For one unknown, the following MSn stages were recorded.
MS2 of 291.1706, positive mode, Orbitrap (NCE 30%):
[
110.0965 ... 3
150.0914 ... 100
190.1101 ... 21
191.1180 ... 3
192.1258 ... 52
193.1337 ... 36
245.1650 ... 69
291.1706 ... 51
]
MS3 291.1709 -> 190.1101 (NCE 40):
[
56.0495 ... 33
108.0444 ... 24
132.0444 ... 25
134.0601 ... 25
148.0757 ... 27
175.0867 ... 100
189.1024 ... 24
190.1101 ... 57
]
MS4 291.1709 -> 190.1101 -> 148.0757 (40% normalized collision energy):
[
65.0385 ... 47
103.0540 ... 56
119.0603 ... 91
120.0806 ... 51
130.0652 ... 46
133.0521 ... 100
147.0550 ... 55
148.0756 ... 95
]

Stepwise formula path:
C16H23N2O3+ -(C5H9O2)-> C11H14N2O+ -(C2H4N)-> C9H10NO+
ADDUCT	[M+H]+
FORMULA	C16H22N2O3
SMILES	COc1ccccc1N1CCN(C(C(=O)O)C2CC2)CC1
